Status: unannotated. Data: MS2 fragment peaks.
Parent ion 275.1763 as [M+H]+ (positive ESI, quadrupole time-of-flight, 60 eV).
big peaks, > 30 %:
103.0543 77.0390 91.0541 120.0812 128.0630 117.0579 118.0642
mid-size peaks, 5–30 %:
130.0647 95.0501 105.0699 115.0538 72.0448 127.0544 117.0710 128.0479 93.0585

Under [M+H]+, neutral M equals 275.1763 - 1.0073 = 274.1690 Da.
Formula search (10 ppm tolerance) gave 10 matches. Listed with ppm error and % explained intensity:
C9H22N8S +0.8 ppm, 47%
C13H23FN2O3 -0.9 ppm, 20%
C16H22N2O2 +3.3 ppm, 99%
C9H19FN8O +8.9 ppm, 70%
C11H20F2N6 -9.9 ppm, 58%
Chosen: C16H22N2O2. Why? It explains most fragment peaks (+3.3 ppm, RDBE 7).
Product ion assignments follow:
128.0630 C10H8+, loss of C6H15N2O2
120.0812 C8H10N+, loss of C8H13NO2
118.0642 C8H8N+, loss of C8H15NO2
117.0579 C8H7N+, loss of C8H16NO2
103.0543 C8H7+, loss of C8H16N2O2
91.0541 C7H7+, loss of C9H16N2O2; benzyl/tropylium
77.0390 C6H5+, loss of C10H18N2O2; phenyl
Answer: C16H22N2O2, C1CC(C(O)C(=O)N2CCNC(c3ccccc3)C2)C1
Isomers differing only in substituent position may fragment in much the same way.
